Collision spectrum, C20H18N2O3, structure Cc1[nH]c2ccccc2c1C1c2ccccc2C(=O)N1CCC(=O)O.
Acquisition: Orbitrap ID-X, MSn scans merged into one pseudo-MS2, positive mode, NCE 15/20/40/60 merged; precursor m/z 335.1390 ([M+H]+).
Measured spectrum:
m/z 204.0654 intensité 100
m/z 133.0282 intensité 93
m/z 162.0549 intensité 58
m/z 144.0804 intensité 53
m/z 51.0228 intensité 32
m/z 77.0385 intensité 23
m/z 132.0443 intensité 20
m/z 275.1179 intensité 20
